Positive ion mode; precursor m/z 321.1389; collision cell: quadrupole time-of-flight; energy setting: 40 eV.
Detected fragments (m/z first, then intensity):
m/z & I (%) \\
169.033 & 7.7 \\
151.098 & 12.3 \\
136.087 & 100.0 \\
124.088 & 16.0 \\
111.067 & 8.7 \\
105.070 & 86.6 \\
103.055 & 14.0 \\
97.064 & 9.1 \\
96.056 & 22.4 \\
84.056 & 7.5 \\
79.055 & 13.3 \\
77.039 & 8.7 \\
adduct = [M+H]+
formula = C15H20N4O2S
smiles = CCc1cccc(S(=O)(=O)NCc2nnc(C)n2C2CC2)c1
name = N-[(4-cyclopropyl-5-methyl-4H-1,2,4-triazol-3-yl)methyl]-3-ethylbenzene-1-sulfonamide
